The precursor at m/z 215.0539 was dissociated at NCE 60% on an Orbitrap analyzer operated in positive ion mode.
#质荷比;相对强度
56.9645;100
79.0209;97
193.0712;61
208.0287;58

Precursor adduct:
[M+Na]+
Molecular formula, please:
C8H8N4O2
